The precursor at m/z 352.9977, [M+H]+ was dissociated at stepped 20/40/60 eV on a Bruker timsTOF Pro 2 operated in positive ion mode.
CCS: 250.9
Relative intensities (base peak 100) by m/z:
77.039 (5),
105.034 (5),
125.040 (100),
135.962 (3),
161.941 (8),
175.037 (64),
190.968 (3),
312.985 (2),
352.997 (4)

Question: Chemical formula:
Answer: C12H8ClF3N2O3S
Question: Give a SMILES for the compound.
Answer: O=C(NCc1ccc(OC(F)F)c(F)c1)c1snc(O)c1Cl
